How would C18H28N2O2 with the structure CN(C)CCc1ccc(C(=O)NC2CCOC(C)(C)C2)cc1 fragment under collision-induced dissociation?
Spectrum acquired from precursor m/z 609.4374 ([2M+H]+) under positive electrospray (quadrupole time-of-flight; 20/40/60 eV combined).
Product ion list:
tall at m/z 305.223 [C18H29N2O2+].
medium at m/z 193.135 [C11H17N2O+], 131.050 [C9H7O+].
short at m/z 95.085 [C7H11+].
